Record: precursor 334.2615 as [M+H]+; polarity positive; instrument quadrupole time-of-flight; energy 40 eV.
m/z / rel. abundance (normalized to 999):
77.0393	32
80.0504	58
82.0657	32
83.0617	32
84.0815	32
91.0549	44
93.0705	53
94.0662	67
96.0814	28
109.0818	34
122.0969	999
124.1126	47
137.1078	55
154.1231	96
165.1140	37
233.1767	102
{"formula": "C18H31N5O", "smiles": "c1c(CN2CCC(NC3CCOCC3)CC2)nnn1C1CCCC1"}
